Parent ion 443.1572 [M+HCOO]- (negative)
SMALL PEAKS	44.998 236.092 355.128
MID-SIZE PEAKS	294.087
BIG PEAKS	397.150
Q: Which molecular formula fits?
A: C20H22N4O5
Q: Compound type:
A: Phenylpropanoids and polyketides > Depsides and depsidones
Q: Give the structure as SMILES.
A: CN(C)C(=O)COC(=O)Cc1ccc(OC(=O)c2ccc(N=C(N)N)cc2)cc1
Q: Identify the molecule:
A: Camostat Mesilate
Q: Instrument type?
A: Orbitrap ID-X
Q: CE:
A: 15% (normalized)
